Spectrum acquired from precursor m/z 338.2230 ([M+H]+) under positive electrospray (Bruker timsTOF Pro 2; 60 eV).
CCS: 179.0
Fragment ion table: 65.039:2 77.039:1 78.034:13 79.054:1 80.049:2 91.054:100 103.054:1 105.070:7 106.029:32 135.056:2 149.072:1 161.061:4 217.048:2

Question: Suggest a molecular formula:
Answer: C21H27N3O
Question: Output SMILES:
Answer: C1CN(CC(C)(C)c2ccccc2)CCN(C(=O)c2ccncc2)C1
Question: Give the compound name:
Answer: 1-(2-methyl-2-phenylpropyl)-4-(pyridine-4-carbonyl)-1,4-diazepane
